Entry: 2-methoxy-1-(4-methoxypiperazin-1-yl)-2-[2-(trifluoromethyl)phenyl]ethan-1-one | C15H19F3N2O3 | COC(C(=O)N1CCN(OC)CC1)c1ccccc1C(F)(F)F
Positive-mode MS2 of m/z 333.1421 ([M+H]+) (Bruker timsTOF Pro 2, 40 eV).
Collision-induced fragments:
{83.0605  21 (C4H7N2+) | 155.0314  52 | 159.0426  43 (C8H6F3+) | 186.0533  62 (C9H7F3N+) | 188.0685  26 (C9H9F3N+) | 189.0531  86 (C9H8F3O+) | 199.0608  52 (C10H8F3N+) | 200.0682  31 (C10H9F3N+) | 214.0843  58 (C11H11F3N+) | 228.0642  22 (C11H9F3NO+) | 241.0956  100 (C12H12F3N2+) | 273.1212  56 (C13H16F3N2O+)}
CCS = 164.6
